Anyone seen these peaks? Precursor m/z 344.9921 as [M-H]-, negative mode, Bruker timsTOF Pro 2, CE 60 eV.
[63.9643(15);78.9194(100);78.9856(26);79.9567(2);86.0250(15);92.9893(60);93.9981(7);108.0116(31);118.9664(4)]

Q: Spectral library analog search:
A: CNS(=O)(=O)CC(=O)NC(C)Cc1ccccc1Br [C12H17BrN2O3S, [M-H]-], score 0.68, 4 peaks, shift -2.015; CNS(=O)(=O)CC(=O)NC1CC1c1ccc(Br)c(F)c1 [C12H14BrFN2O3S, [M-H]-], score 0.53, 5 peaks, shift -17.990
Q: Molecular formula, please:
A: C12H15BrN2O3S
Q: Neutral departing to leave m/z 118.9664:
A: C10H13BrN
Q: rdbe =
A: 6
Q: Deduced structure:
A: CNS(=O)(=O)CC(=O)N1CCc2c(Br)cccc2C1
